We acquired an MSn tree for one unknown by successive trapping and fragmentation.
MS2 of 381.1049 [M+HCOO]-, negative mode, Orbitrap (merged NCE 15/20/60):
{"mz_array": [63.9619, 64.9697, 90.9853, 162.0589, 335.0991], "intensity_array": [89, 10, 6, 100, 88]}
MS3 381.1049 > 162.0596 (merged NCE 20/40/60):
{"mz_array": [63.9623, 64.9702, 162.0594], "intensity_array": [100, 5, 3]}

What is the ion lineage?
C13H19F2N4O5S- -(C7H7F2N3O3)-> C6H12NO2S-
Chemical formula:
C12H18F2N4O3S
Putative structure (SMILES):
CC1CCN(C(=O)Nc2cnn(CC(F)F)c2)CCS1(=O)=O
